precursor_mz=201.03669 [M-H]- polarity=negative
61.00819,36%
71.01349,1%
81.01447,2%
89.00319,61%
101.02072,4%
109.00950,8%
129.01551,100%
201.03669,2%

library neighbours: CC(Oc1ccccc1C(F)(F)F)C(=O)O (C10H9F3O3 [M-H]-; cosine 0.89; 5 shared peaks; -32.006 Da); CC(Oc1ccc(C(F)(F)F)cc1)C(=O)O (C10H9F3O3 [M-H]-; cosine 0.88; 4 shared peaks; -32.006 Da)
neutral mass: 202.0442
formula: C9H8F2O3
fragments: 129.01551 C6H3F2O-; 109.00950 C6H2FO-; 101.02072 C5H3F2-; 89.00319 C6HO-
smiles: CC(Oc1ccc(F)c(F)c1)C(=O)O
name: 2-(3,4-difluorophenoxy)propanoic acid
instrument: Orbitrap ID-X, MSn scans merged into one pseudo-MS2
collision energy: NCE 15/20/40/60 merged
